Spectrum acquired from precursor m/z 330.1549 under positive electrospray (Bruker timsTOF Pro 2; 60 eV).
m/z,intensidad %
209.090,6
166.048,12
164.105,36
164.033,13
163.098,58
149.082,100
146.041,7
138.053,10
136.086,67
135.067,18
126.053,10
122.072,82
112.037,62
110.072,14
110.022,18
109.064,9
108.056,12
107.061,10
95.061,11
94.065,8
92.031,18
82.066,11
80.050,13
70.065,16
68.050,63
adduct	[M+H]+
formula	C14H18F3N5O
smiles	O=C1C(N2CCn3c(nnc3C3CC3)C2)CCN1CC(F)(F)F
